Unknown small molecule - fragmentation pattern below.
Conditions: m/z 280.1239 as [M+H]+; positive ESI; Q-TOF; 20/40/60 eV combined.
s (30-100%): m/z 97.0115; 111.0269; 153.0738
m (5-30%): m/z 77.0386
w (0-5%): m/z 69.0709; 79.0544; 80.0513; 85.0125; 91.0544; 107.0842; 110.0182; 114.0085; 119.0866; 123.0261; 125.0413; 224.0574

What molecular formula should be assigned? C12H17N5OS. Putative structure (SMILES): CC(C)(C)C(NC(=O)Cn1cnnn1)c1cccs1.
